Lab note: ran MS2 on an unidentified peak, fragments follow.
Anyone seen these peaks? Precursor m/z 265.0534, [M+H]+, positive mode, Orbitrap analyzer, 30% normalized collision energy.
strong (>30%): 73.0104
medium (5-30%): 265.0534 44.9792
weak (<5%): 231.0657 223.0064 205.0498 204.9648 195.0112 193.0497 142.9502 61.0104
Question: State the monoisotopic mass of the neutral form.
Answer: 264.0456
Question: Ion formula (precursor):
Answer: C13H13O4S+
Question: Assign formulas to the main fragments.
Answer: 193.0497 C10H9O4+; 73.0104 C3H5S+; 44.9792 CHS+
Question: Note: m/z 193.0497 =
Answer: C10H9O4+
Question: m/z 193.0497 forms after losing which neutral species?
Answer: C3H4S
Question: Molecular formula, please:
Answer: C13H12O4S
Question: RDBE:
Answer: 8
Question: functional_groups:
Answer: phenol; thioether; benzene ring
Question: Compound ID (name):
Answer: HSP27 inhibitor J2
Question: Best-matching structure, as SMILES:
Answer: Cc1cc(=O)c2c(O)cc(OCC3CS3)cc2o1
